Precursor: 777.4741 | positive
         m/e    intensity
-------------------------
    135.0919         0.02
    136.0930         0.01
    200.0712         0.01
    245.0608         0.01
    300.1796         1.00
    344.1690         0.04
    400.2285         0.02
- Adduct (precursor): [2M+Na]+
- neutral_monoisotopic_mass: 377.2427
- What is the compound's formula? C19H31N5O3
- Annotated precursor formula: C38H62N10NaO6+
- Major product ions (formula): 344.1690 C15H23N5NaO3+, 300.1796 C14H23N5NaO+
- Functional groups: urea; carbamate; pyridine; piperidine
- What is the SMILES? CN(C)c1ccc(CNC(=O)N2CCCC(NC(=O)OC(C)(C)C)C2)cn1
- Instrument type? Bruker timsTOF Pro 2
- Which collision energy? 60 eV
- Collision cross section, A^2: 276.6
